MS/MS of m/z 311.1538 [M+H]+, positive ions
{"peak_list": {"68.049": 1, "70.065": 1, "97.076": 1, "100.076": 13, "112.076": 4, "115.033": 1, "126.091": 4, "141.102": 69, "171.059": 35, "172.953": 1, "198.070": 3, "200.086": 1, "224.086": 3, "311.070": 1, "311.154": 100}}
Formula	C14H22N4O2S
Fragments	171.059 C7H11N2OS+; 141.102 C7H13N2O+; 100.076 C5H10NO+
Smiles	C1CC(c2nsc(N3CC(N4CCOCC4)C3)n2)CCO1
Instrument	Orbitrap ID-X
Collision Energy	NCE 20%
